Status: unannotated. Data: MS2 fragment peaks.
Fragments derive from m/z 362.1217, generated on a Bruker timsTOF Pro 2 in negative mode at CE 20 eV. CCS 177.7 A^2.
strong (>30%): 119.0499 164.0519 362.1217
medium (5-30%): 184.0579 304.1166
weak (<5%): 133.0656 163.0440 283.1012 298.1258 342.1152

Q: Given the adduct [M-H]-, what is the neutral mass? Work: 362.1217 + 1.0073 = 363.1290 Da.
Taking C19H19F2NO4 from the 89 candidates at 10 ppm (+2.1 ppm error, RDBE 10).
Identify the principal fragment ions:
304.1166 C17H16F2NO2-, loss of C2H2O2
184.0579 C9H8F2NO-, loss of C10H10O3
164.0519 C9H7FNO-, loss of C10H11FO3
133.0656 C9H9O-, loss of C10H9F2NO3
119.0499 C8H7O-, loss of C11H11F2NO3
Formula C19H19F2NO4 - structure c1ccc(F)c(C(C)C(=O)NC(C)c2ccc(OCC(=O)O)cc2)c1F.
